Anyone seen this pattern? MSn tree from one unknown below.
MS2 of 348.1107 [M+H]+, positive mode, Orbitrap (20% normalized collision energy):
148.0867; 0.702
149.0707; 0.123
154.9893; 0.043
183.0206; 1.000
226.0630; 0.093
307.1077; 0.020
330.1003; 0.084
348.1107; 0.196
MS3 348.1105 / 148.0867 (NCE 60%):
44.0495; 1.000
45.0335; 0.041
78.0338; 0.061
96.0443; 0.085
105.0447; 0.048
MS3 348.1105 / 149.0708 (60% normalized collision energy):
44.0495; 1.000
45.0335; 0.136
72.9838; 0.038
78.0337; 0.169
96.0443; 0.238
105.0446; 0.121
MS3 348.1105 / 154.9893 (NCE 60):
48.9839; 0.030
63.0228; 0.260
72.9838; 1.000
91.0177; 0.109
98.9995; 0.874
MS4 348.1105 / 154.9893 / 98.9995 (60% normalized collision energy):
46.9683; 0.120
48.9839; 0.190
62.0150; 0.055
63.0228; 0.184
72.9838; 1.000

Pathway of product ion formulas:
C17H19ClN3O3+, minus C9H9ClO3 gives C8H10N3+
C17H19ClN3O3+, minus C9H10ClNO2 gives C8H9N2O+
C17H19ClN3O3+, minus C10H15N3O gives C7H4ClO2+, minus C2O2 gives C5H4Cl+
Formula: C17H18ClN3O3
Proposed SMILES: CCOc1ccc(C(=O)NCCNC(=O)c2ccccn2)cc1Cl
